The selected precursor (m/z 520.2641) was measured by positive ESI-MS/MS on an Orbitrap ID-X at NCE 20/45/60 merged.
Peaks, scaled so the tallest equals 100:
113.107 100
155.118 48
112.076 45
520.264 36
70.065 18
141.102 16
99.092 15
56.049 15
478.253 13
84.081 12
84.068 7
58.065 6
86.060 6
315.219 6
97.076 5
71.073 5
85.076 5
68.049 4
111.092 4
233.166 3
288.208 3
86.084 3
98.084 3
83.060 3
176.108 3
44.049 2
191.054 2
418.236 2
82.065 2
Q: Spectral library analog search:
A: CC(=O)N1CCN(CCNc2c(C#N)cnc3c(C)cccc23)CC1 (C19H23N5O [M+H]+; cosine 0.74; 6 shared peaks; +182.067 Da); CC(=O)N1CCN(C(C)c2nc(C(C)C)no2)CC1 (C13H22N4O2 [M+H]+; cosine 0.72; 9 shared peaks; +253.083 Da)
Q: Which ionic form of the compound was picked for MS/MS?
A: [M+H]+
Q: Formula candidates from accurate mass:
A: C25H32F3N7O2 (-0.3 ppm), C28H34FN7S (-2.3 ppm), C30H37F4NS (-2.8 ppm), C17H39F2N9O3S2 (-3.3 ppm); 109 CHNOPSFCl formulas within 5 ppm
Q: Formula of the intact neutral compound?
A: C25H32F3N7O2
Q: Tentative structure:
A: CC(=O)N1CCN(CCOc2ccc(C3CCN(C4=Nn5c(nnc5C(F)(F)F)CC4)CC3)cc2)CC1
